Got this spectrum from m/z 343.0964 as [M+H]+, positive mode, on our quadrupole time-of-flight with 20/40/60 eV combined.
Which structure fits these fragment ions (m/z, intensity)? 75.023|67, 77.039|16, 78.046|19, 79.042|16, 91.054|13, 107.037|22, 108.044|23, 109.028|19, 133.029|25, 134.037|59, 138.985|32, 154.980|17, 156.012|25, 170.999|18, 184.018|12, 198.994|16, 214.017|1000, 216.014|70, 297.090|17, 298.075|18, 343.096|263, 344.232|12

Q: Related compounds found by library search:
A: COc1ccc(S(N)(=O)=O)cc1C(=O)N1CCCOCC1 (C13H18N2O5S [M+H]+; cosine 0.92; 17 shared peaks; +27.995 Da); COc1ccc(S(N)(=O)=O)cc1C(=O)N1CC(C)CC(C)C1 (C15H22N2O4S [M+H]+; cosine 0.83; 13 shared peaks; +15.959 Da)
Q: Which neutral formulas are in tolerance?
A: C14H18N2O6S (+1.7 ppm), C17H15ClN4O2 (+2.3 ppm), C17H14F4O3 (+3.6 ppm), C20H13F3O2 (+6.9 ppm), C18H18N2OS2 (+9.0 ppm); 101 CHNOPSFCl formulas within 10 ppm
Q: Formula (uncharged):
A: C14H18N2O6S
Q: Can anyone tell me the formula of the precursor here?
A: C14H19N2O6S+
Q: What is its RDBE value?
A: 7
Q: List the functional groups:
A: carboxylic acid, amide, methoxy, sulfonamide, benzene ring, pyrrolidine
Q: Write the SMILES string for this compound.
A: COc1ccc(S(N)(=O)=O)cc1C(=O)N1CCC(C)(C(=O)O)C1
Q: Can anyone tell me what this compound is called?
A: 1-(2-methoxy-5-sulfamoylbenzoyl)-3-methylpyrrolidine-3-carboxylic acid
